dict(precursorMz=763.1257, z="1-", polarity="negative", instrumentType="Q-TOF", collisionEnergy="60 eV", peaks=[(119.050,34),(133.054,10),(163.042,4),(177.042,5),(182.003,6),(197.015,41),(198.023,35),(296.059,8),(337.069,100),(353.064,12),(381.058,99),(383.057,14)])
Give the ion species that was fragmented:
[2M-H]-
Which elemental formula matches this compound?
C16H18N2O5S2
Calculate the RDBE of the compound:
9
Which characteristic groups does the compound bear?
carboxylic acid, sulfonamide, benzene ring, thiazole
Candidate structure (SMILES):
CCC(C)(NS(=O)(=O)c1ccc2c(c1)CC(C(=O)O)O2)c1nccs1
